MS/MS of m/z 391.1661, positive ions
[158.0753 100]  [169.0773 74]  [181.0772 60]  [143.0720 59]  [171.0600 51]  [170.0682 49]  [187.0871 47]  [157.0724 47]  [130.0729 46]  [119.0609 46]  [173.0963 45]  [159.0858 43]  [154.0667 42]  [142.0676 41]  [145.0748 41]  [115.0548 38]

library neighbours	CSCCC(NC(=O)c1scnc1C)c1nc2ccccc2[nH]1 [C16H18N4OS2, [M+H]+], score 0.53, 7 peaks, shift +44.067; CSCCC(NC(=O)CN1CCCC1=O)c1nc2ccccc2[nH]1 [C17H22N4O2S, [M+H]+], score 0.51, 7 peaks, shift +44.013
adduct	[M+H]+
formula	C23H22N2O4
fragments	187.0871 C11H11N2O+, 181.0772 C12H9N2+, 169.0773 C11H9N2+, 158.0753 C11H10O+, 119.0609 C7H7N2+
groups	amide, lactam, benzene ring, furan
smiles	Cc1ccc(OCc2ccc(C(=O)N3CCC(=O)Nc4ccccc43)o2)c(C)c1
name	5-{5-[(2,4-dimethylphenoxy)methyl]furan-2-carbonyl}-2,3,4,5-tetrahydro-1H-1,5-benzodiazepin-2-one
instrument	Bruker timsTOF Pro 2
collision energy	60 eV
ccs	189.9
